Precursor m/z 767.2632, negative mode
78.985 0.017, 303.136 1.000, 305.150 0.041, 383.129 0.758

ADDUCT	[2M-H]-
FORMULA	C17H24N2O6S
PRECURSOR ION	C34H47N4O12S2-
FRAGMENTS	303.136 C16H19N2O4-
SMILES	O1CCC(CC(=O)O)(NC(=O)CN(c2ccccc2C)S(C)(=O)=O)CC1
INSTRUMENT	Bruker timsTOF Pro 2
COLLISION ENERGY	40 eV
CCS	264.0
